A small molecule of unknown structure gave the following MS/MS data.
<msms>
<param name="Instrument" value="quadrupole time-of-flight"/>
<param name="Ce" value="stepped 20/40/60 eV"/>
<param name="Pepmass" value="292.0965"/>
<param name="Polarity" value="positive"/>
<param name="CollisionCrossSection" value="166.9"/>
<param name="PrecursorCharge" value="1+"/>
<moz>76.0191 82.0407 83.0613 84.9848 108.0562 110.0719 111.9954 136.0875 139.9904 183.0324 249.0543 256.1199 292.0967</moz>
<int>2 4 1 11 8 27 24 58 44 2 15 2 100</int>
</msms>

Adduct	[M+H]+
Formula	C13H14ClN5O
Smiles	CC(NC(=O)c1ccncc1Cl)c1nnc2n1CCC2
